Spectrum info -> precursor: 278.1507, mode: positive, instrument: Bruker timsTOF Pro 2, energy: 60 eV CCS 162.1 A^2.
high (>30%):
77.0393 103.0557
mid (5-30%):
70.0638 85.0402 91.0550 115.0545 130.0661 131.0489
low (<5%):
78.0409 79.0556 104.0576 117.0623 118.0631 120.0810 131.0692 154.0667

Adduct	[M+H]+
Formula	C14H19N3O3
Fragments	115.0545 C9H7+; 103.0557 C8H7+; 91.0550 C7H7+; 85.0402 C3H5N2O+; 77.0393 C6H5+
Rdbe	7
Groups	amide, alcohol, urea, benzene ring, pyrrolidine
Smiles	NC(=O)N1CCC(NC(=O)C(O)Cc2ccccc2)C1
